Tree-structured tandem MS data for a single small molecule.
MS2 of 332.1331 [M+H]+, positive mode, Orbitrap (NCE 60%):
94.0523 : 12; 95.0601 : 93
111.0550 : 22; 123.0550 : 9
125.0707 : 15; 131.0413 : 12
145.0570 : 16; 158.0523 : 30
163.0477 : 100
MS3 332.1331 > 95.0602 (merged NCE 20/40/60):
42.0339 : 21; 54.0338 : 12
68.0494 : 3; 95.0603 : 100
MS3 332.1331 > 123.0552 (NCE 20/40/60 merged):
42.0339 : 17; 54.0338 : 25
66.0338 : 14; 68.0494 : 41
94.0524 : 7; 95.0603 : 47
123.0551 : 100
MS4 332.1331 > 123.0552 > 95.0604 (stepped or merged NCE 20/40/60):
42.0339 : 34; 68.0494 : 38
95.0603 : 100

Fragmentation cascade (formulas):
C13H17F3N5O2+ -(C8H10F3N3O2)-> C5H7N2+
C13H17F3N5O2+ -(C7H10F3N3O)-> C6H7N2O+ -(CO)-> C5H7N2+
Best-fit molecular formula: C13H16F3N5O2. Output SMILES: COC(C(=O)NCc1cc(C(F)(F)F)nn1C)c1cnn(C)c1.
